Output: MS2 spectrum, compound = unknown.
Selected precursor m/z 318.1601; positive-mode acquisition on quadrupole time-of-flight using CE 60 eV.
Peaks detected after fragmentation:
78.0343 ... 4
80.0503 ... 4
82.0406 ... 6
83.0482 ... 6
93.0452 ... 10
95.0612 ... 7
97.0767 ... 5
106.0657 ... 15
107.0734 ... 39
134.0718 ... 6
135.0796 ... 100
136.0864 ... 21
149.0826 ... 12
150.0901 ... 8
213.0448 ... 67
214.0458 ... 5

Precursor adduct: [M+H]+
Q: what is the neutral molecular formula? C12H23N5O3S
Proposed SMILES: COCc1nc2n(n1)CCCC2NS(=O)(=O)N(C)C(C)C
Name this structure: {[2-(methoxymethyl)-5H,6H,7H,8H-[1,2,4]triazolo[1,5-a]pyridin-8-yl]sulfamoyl}(methyl)(propan-2-yl)amine
